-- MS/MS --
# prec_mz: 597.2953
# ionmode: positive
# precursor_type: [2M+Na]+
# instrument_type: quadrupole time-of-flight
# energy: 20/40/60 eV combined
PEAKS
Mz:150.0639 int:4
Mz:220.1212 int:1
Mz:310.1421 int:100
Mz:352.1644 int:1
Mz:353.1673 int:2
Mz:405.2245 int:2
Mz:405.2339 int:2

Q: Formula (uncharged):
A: C17H21NO3
